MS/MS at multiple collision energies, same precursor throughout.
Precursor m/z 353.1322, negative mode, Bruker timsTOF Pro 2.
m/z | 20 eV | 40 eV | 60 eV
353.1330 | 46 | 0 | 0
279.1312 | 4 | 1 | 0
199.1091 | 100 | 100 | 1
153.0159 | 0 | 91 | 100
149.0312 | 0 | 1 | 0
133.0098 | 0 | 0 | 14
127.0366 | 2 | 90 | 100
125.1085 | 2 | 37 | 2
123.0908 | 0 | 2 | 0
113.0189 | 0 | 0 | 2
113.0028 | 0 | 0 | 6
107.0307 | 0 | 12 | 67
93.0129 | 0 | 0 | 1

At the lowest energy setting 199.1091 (C9H15N2O3-) is the base peak; at the highest, 127.0366 (C7H5F2-) is.
Ion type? [M-H]-. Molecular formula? C17H20F2N2O4. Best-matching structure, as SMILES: O=C(Cc1cc(F)ccc1F)N1CCN(C2(C(=O)O)CCOC2)CC1.
